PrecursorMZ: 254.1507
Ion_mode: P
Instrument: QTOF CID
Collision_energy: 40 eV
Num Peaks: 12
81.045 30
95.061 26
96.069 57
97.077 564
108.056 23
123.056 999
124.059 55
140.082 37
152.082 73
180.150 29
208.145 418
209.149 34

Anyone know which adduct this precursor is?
[M+H]+
Formula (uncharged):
C12H19N3O3
Key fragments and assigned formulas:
208.145 C11H18N3O+; 152.082 C7H10N3O+; 123.056 C6H7N2O+; 97.077 C5H9N2+; 96.069 C5H8N2+
Which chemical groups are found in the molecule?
carboxylic acid, amide, pyrazole
Tentative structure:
CCCCC(NC(=O)c1cc(C)nn1C)C(=O)O
Name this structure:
2-[(1,3-dimethyl-1H-pyrazol-5-yl)formamido]hexanoic acid
